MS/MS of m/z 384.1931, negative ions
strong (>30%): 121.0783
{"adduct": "[M+HCOO]-", "candidate_formulas": "C12H27ClFN7O (-0.2 ppm), C20H25N3O2 (+0.6 ppm), C17H29ClF3N (+2.5 ppm), C12H29N5O4S (+2.6 ppm); 28 CHNOPSFCl formulas within 10 ppm", "formula": "C20H25N3O2", "smiles": "Cc1ccc(NC(=O)NCC2CCCOC2c2ccccc2)c(C)n1", "instrument": "Bruker timsTOF Pro 2", "collision_energy": "60 eV", "ccs": "277.8"}
